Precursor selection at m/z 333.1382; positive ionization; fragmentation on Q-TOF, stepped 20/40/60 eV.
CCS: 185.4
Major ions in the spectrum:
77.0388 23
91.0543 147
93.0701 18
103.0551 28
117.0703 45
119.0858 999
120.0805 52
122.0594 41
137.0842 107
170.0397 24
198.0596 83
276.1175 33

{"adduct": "[M+H]+", "formula": "C16H20N4O2S", "smiles": "c1ccc(C)c(CN(C)C(=O)NCc2nc(C(N)=O)cs2)c1C"}
